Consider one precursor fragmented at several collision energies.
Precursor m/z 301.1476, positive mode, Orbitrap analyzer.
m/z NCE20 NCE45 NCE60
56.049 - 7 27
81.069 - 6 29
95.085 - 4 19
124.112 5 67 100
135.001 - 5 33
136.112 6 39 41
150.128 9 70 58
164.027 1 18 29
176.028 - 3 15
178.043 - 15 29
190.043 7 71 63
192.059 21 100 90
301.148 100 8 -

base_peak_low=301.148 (C16H21N4S+); base_peak_high=124.112 (C8H14N+)
{"adduct": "[M+H]+", "fragments": "192.059 C9H10N3S+; 190.043 C9H8N3S+; 178.043 C8H8N3S+; 176.028 C8H6N3S+; 164.027 C7H6N3S+; 150.128 C10H16N+; 136.112 C9H14N+; 135.001 C6H3N2S+", "formula": "C16H20N4S", "smiles": "c1nc(N2CC(N3CC4CCCC4C3)C2)c2ccsc2n1", "name": "3-{octahydrocyclopenta[c]pyrrol-2-yl}-1-{thieno[2,3-d]pyrimidin-4-yl}azetidine"}
